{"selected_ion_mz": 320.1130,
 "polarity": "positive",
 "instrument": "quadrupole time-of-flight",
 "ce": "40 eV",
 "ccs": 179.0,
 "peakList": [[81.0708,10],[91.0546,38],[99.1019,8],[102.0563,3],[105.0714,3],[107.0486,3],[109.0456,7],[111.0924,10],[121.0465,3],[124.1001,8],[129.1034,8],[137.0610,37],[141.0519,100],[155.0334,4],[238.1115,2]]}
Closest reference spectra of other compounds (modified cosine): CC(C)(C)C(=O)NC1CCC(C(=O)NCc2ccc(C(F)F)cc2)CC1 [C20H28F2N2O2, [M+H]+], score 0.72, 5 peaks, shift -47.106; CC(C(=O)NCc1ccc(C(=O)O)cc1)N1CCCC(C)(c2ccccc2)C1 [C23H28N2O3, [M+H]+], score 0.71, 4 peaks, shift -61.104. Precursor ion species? [M+H]+. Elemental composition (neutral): C14H19F2NO3S. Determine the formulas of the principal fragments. 141.0519 C8H7F2+; 91.0546 C7H7+; 81.0708 C6H9+. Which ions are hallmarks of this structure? 91.0546 = benzyl/tropylium. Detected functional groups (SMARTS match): alcohol, sulfonamide, benzene ring. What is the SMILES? O=S(=O)(Cc1ccc(C(F)F)cc1)NC1CCCCC1O. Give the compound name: 1-[4-(difluoromethyl)phenyl]-N-[(1R,2R)-2-hydroxycyclohexyl]methanesulfonamide.
